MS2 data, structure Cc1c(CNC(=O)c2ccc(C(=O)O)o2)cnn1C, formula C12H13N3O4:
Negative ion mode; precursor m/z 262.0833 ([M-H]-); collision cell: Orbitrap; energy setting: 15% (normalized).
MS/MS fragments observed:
m/z (Th):
41.9981,109.0165,110.0242,122.0718,218.0927,262.0827
Relative:
7,2,72,3,100,4
ion:
CNO-,C5H3NO2-,C5H4NO2-,C6H8N3-,C11H12N3O2-,C12H12N3O4-
